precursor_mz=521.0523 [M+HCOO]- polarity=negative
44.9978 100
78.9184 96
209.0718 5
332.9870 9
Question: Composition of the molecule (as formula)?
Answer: C22H19BrF2N2O3
Question: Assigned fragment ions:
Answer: 332.9870 C14H10BrN2O3-, 78.9184 Br-
Question: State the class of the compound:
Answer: Benzene and substituted derivatives / Benzoic acids and derivatives
Question: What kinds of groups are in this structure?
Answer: amide; benzene ring; pyridine; aryl fluoride; aryl bromide
Question: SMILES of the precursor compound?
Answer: c1(COc2cc(C)n(-c3cc(C(=O)NC)ccc3C)c(=O)c2Br)ccc(F)cc1F
Question: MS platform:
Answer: Orbitrap ID-X
Question: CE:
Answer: NCE 60
